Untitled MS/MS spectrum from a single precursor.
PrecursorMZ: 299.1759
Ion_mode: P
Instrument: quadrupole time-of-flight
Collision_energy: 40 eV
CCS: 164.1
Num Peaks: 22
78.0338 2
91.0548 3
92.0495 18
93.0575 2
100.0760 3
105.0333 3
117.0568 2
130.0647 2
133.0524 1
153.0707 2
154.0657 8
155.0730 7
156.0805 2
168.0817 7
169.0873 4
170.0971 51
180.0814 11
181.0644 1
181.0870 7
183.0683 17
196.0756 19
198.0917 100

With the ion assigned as [M+H]+, the free molecule has mass 299.1759 - 1.0073 = 298.1686.
Candidates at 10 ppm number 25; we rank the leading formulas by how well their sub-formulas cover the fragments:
C18H22N2O2 +1.7 ppm, 97%
C11H19FN8O +6.8 ppm, 96%
C10H26N4O4S +3.8 ppm, 84%
Rather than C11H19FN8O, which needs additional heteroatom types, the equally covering C18H22N2O2 is selected (+1.7 ppm, RDBE 9).
Key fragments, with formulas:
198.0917 C13H12NO+, loss of C5H11NO
196.0756 C13H10NO+, loss of C5H13NO
183.0683 C12H9NO+, loss of C6H14NO
181.0870 C13H11N+, loss of C5H12NO2
180.0814 C13H10N+, loss of C5H13NO2
170.0971 C12H12N+, loss of C6H11NO2
168.0817 C12H10N+, loss of C6H13NO2
154.0657 C11H8N+, loss of C7H15NO2
92.0495 C6H6N+, loss of C12H17NO2
Output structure OCC1CCCN1Cc1cccc(OCc2ccccn2)c1, formula C18H22N2O2.
